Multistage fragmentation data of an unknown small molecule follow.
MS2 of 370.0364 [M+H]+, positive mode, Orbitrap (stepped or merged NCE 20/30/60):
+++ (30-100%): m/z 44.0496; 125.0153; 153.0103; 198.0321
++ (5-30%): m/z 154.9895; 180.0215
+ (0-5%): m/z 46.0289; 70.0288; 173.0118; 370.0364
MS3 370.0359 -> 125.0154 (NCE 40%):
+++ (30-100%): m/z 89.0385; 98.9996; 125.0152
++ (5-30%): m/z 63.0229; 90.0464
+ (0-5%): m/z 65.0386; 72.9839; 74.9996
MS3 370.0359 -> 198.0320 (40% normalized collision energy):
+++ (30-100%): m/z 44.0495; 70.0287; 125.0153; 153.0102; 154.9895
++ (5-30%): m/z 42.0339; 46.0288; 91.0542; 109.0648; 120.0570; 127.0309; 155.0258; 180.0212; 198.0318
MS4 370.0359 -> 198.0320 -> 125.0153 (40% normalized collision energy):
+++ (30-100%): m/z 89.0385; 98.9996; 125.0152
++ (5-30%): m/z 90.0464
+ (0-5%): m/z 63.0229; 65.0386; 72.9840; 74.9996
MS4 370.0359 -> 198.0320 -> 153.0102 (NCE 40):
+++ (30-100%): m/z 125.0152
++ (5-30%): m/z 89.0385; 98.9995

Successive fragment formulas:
C15H14Cl2N3O4+ -(C8H8ClN3O4)-> C7H6Cl+
C15H14Cl2N3O4+ -(C6H5ClN2O2)-> C9H9ClNO2+ -(C2H3NO2)-> C7H6Cl+
C15H14Cl2N3O4+ -(C6H5ClN2O2)-> C9H9ClNO2+ -(CH3NO)-> C8H6ClO+
Formula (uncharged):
C15H13Cl2N3O4
Q: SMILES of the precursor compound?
c1([N+](=O)[O-])ccc(NC(=O)c2cc(Cl)ccc2OCCN)c(Cl)c1
